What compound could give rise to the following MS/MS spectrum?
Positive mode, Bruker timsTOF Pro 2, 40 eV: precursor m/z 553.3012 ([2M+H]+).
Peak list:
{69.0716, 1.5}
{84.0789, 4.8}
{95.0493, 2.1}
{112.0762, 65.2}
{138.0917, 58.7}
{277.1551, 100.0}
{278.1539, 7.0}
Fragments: 277.1551 C15H21N2O3+, 138.0917 C8H12NO+, 112.0762 C6H10NO+
Formula: C15H20N2O3
Rdbe: 7
Groups: amide, lactam, phenol, benzene ring
Smiles: Cc1ccc(NC(=O)C2CCCCC(=O)N2)c(C)c1O
